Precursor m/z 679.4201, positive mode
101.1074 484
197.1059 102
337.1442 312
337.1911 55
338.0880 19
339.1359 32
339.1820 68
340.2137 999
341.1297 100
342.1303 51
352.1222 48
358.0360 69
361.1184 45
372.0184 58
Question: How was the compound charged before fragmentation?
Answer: [2M+H]+
Question: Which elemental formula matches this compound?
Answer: C19H25N5O
Question: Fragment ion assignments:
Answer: 340.2137 C19H26N5O+, 197.1059 C13H13N2+, 101.1074 C5H13N2+
Question: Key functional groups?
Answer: secondary amine; urea; benzene ring; piperazine; pyrazole
Question: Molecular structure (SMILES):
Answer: CC1CN(C(=O)NCc2ccc(-n3ccc(C4CC4)n3)cc2)CCN1
Question: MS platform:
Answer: Bruker timsTOF Pro 2
Question: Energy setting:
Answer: 20 eV
Question: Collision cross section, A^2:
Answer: 248.3
